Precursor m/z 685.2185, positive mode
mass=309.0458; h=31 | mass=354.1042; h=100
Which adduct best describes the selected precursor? [2M+Na]+. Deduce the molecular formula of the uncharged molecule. C14H16F3N3O3. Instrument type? Bruker timsTOF Pro 2. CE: 60 eV. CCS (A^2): 236.8.
